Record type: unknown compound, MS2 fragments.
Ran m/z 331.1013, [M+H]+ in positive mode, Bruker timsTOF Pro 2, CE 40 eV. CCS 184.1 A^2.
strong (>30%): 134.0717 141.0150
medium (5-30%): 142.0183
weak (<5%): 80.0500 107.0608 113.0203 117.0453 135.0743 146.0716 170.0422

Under [M+H]+, neutral M equals 331.1013 - 1.0073 = 330.0940 Da.
74 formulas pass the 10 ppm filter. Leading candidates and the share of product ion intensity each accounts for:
C13H13F3N4O3 +0.1 ppm, 100%
C9H12F2N10S +1.5 ppm, 100%
C11H18N6O2S2 +2.3 ppm, 100%
C16H12F2N4O2 +3.6 ppm, 100%
C10H15ClN8O3 -4.7 ppm, 100%
Although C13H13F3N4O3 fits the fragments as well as C16H12F2N4O2 does, the formula is C16H12F2N4O2 (+3.6 ppm, RDBE 12).
Candidate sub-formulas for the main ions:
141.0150 C7H3F2O+, loss of C9H10N4O
134.0717 C7H8N3+, loss of C9H5F2NO2
Annotated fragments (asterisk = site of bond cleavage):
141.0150 *C(=O)c1ccc(F)cc1F
134.0717 *Nc1ccc2c[nH]nc2c1
What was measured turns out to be O=C(CNC(=O)c1ccc(F)cc1F)Nc1ccc2c[nH]nc2c1, i.e. C16H12F2N4O2.
